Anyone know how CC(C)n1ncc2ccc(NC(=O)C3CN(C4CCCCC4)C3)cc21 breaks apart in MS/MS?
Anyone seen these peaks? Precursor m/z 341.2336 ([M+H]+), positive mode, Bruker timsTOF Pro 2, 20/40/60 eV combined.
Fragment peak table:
SHORT (≤ 5 %): [212.1185]
MEDIUM (5–30 %): [83.0856, 112.1123, 135.0648, 146.0718, 170.0719, 176.1185, 186.0669]
TALL (> 30 %): [134.0717, 188.0825, 230.1294, 341.2342]
CCS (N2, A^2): 196.6
